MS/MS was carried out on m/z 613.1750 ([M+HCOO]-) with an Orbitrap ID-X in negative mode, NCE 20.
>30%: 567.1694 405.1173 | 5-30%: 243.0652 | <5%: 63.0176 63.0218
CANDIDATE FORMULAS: C15H33F5N6O7S2 (-0.8 ppm), C23H35ClFN2O9P (+2.7 ppm), C31H25F5N2O3 (-3.1 ppm), C18H36Cl2F2N8O2S2 (+3.6 ppm), C26H32O14 (-4.2 ppm); 343 CHNOPSFCl formulas within 5 ppm
FORMULA: C26H32O14
FRAGMENTS: 567.1694 C26H31O14-; 405.1173 C20H21O9-; 243.0652 C14H11O4-
CLASS: Phenylpropanoids and polyketides > Stilbenes > Stilbene glycosides
NP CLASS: Shikimates and Phenylpropanoids > Stilbenoids
GROUPS: phenol; alcohol; glycoside; benzene ring
NAME: Mulberroside A
SMILES: OCC1OC(Oc2cc(O)cc(C=Cc3ccc(OC4OC(CO)C(O)C(O)C4O)cc3O)c2)C(O)C(O)C1O
REPORTED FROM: Morus alba, Morus nigra, Morus lhou
